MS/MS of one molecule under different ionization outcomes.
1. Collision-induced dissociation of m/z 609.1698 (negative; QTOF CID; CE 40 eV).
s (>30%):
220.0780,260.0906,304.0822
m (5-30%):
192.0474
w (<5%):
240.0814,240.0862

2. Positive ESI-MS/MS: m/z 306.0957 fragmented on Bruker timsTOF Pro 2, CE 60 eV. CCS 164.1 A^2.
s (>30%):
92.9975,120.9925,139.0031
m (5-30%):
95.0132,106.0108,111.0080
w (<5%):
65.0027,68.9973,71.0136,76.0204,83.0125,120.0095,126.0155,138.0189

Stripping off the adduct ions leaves 305.0885 from 609.1698 as [2M-H]-, 305.0884 from 306.0957 as [M+H]+.
{"formula": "C13H14F3NO4", "fragments": "from the [2M-H]- precursor, 260.0906 C12H13F3NO2-, 220.0780 C12H11FNO2-, 192.0474 C7H8F2NO3-", "smiles": "O=C(O)c1coc(C(=O)N(CC2CCC2)CC(F)(F)F)c1", "name": "5-[(cyclobutylmethyl)(2,2,2-trifluoroethyl)carbamoyl]furan-3-carboxylic acid"}
